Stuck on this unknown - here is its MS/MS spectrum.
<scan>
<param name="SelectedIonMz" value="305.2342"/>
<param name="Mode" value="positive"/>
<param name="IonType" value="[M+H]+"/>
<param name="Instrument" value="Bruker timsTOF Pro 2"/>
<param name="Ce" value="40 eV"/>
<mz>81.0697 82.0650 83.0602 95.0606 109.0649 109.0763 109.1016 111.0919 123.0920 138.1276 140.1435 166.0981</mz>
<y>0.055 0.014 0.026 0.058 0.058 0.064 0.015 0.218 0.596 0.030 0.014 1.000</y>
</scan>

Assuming [M+H]+, what neutral mass results? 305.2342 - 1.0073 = 304.2269 Da.
Mass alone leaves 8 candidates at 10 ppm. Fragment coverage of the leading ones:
C14H29FN4O2 -1.7 ppm, 13%
C17H28N4O +2.0 ppm, 96%
C10H25FN10 +7.1 ppm, 47%
Of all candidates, C17H28N4O explains the product ions best (+2.0 ppm, RDBE 6).
Key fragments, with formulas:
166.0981 C8H12N3O+, loss of C9H17N
123.0920 C7H11N2+, loss of C10H18N2O
111.0919 C6H11N2+, loss of C11H18N2O
109.0763 C6H9N2+, loss of C11H20N2O
109.0649 C7H9O+, loss of C10H20N4
95.0606 C5H7N2+, loss of C12H22N2O
81.0697 C6H9+, loss of C11H20N4O
Structural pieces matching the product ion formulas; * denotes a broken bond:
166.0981 *C(=O)NCc1cn(C)nc1CC
123.0920 *Cc1cn(C)nc1CC
111.0919 *c1cn(C)nc1CC
109.0763 *c1cn(C)nc1CC
Structure: CCc1nn(C)cc1CNC(=O)N1CC(C)C2CCCCC21 (C17H28N4O).
